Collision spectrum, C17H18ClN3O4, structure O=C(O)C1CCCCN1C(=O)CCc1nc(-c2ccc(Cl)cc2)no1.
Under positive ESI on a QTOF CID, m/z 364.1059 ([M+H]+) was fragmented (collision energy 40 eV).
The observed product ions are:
≤ 5 %: 179.038, 190.006
5–30 %: 128.071, 133.065, 138.092, 144.139, 166.087, 172.063, 184.097, 212.093, 235.028
> 30 %: 84.081, 130.087, 153.022, 164.027, 207.033
CCS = 185.4
